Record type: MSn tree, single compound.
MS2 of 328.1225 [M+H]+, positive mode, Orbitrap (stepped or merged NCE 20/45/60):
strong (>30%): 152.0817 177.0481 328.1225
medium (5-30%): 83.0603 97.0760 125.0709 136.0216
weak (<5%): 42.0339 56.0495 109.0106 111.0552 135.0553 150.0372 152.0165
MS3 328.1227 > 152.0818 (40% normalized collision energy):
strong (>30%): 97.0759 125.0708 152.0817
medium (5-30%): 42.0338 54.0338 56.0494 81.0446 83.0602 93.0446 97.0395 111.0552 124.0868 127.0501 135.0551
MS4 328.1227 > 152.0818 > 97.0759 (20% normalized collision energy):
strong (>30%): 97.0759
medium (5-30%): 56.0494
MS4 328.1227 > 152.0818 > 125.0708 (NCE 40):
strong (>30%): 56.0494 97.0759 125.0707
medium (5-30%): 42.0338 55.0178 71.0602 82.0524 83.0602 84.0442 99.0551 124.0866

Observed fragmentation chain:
C16H18N5OS+ -(C9H8N2S)-> C7H10N3O+ -(C2HNO)-> C5H9N2+
C16H18N5OS+ -(C9H8N2S)-> C7H10N3O+ -(CHN)-> C6H9N2O+
Question: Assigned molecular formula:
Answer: C16H17N5OS
Question: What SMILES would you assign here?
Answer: COc1nccnc1N1CCN(c2nsc3ccccc23)CC1
Question: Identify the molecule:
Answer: 3-[4-(3-methoxypyrazin-2-yl)piperazin-1-yl]-1,2-benzothiazole
